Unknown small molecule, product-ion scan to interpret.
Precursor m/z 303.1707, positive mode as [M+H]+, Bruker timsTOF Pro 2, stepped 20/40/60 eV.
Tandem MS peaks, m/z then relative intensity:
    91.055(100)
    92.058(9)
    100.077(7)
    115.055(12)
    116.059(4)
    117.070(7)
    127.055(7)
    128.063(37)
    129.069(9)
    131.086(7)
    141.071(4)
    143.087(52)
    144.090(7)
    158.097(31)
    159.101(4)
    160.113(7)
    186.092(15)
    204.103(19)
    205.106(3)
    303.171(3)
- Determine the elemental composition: C17H22N2O3
- What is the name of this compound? 3-(hydroxymethyl)-N-[(1R,5S,6R)-3-oxabicyclo[3.1.0]hexan-6-yl]-3-phenylpyrrolidine-1-carboxamide
- Annotated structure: O=C(NC1C2COCC21)N1CCC(CO)(c2ccccc2)C1
